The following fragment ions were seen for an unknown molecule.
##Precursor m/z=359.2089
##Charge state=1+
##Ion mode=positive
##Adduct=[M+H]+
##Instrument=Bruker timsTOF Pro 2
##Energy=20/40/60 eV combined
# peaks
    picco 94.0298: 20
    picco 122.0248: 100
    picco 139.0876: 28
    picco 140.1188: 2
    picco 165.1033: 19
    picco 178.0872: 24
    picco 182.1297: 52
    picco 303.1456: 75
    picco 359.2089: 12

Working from [M+H]+: M = 359.2089 - 1.0073 = 358.2016 Da.
Mass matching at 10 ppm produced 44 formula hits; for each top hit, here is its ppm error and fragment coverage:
C17H31N2O4P -1.5 ppm, 100%
C19H26N4O3 +3.2 ppm, 100%
C14H27ClN8O +5.6 ppm, 100%
C13H27N8O2P +6.0 ppm, 100%
C12H23FN10O2 +7.5 ppm, 100%
Equal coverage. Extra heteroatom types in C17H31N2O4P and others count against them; C19H26N4O3 stands (+3.2 ppm, RDBE 9).
Reading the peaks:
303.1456 C15H19N4O3+, loss of butene (C4H8)
182.1297 C9H16N3O+, loss of C10H11NO2
178.0872 C10H12NO2+, loss of C9H15N3O
165.1033 C9H13N2O+, loss of C10H14N2O2
139.0876 C7H11N2O+, loss of C12H16N2O2
122.0248 C6H4NO2+, loss of C13H23N3O
94.0298 C5H4NO+, loss of C14H23N3O2
Pieces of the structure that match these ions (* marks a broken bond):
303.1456 *Oc1ncccc1C(=O)N1CCCC(c2nnc(C)o2)C1C
182.1297 *N1CCCC(c2nnc(C)o2)C1C
178.0872 *C(=O)c1cccnc1OCC(C)C
165.1033 *CCCC(c1nnc(C)o1)C(*)C
Identified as Cc1nnc(C2CCCN(C(=O)c3cccnc3OCC(C)C)C2C)o1 (molecular formula C19H26N4O3).
